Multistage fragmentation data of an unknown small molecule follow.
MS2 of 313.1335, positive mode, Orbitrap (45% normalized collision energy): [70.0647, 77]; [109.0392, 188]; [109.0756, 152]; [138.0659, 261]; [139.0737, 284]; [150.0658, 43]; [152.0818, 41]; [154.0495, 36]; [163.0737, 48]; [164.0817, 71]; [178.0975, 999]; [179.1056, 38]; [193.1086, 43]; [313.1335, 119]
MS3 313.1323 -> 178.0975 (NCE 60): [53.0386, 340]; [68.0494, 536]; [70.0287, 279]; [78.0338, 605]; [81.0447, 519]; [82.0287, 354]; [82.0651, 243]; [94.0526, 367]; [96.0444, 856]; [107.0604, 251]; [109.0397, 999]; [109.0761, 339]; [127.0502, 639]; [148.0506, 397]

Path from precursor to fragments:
C13H21N4O3S+ -(C4H9NO2S)-> C9H12N3O+
Q: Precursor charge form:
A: [M+H]+
Q: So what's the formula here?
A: C13H20N4O3S
Q: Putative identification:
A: N-(BUTAN-2-YL)-2,5-DIMETHYL-4-(5-METHYL-1,3,4-OXADIAZOL-2-YL)-1H-PYRROLE-3-SULFONAMIDE
Q: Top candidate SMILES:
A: CCC(C)NS(=O)(=O)c1c(C)[nH]c(C)c1-c1nnc(C)o1
